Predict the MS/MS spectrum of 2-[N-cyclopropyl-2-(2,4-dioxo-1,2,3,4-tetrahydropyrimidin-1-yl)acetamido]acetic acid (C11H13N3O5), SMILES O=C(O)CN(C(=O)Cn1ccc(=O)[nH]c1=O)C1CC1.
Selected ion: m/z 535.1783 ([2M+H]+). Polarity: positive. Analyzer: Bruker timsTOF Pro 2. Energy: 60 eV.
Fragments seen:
82.028 <571> (C4H4NO+)
116.071 <109> (C5H10NO2+)
125.035 <999> (C5H5N2O2+)
140.052 <54>
153.030 <807> (C6H5N2O3+)
